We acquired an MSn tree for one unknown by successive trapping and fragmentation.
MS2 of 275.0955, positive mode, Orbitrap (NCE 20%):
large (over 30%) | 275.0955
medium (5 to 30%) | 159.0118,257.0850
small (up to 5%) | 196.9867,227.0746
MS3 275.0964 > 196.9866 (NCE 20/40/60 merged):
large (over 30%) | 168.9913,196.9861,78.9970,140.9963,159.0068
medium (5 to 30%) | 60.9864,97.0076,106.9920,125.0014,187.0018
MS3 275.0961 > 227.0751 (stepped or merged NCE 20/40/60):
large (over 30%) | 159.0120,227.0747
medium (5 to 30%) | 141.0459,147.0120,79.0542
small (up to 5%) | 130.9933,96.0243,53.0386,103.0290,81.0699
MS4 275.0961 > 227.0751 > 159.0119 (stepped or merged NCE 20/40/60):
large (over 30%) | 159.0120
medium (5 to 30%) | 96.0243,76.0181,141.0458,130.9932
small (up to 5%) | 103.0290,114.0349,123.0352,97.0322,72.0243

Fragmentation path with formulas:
C12H17ClFN2O2+ -(CH4O2)-> C11H13ClFN2+ -(C5H8)-> C6H5ClFN2+
Which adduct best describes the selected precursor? [M+H]+. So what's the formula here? C12H16ClFN2O2. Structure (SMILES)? OC1(CCNc2c(F)cncc2Cl)CCOCC1.
